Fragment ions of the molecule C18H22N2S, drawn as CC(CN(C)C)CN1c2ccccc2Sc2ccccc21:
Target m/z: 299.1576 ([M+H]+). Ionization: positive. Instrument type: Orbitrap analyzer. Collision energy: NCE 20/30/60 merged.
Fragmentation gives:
42.034(24)  58.065(999)  100.112(875)  179.073(29)  180.081(132)  212.053(104)  254.099(25)  299.158(656)
